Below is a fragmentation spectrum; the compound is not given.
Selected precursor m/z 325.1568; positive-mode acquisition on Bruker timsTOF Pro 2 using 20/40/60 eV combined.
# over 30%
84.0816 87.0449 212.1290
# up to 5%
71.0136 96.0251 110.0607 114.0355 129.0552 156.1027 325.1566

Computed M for [M+H]+: 325.1568 - 1.0073 = 324.1495
formula_candidates=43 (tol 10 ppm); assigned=C16H21FN2O4; error=+3.0 ppm; rdbe=7
So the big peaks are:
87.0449 C4H7O2+, loss of C12H15FN2O2
84.0816 C5H10N+, loss of C11H12FNO4; tetrahydropyridinium (piperidine type)
Bond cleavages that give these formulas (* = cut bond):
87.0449 *C1OCCCO1
84.0816 *C1CCCN(*)C1
Structure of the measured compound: 2-(1,3-dioxan-2-yl)-1-{3-[(3-fluoropyridin-2-yl)oxy]piperidin-1-yl}ethan-1-one, C16H21FN2O4, O=C(CC1OCCCO1)N1CCCC(Oc2ncccc2F)C1.
